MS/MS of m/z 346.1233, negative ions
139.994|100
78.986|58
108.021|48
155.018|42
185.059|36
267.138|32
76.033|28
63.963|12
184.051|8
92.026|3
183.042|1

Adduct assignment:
[M-H]-
What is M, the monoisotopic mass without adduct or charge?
347.1304
What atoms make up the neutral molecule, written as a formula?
C17H21N3O3S
Interpreted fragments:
267.138 C16H17N3O-, 155.018 C7H7O2S-, 108.021 C4H2N3O-, 78.986 CH3O2S-, 76.033 C6H4-
Elucidated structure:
CS(=O)(=O)c1ccc(C(=O)Nc2ccnn2C2CCCCC2)cc1
Instrument:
Bruker timsTOF Pro 2
Energy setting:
60 eV
CCS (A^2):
188.8
